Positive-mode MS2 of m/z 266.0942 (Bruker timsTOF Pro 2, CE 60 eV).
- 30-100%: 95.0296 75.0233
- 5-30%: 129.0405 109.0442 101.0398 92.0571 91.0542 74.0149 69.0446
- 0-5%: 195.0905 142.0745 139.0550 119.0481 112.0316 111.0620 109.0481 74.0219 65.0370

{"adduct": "[M+H]+", "formula": "C12H12FN3O3", "smiles": "Cc1nonc1NC(=O)C(C)Oc1ccc(F)cc1"}
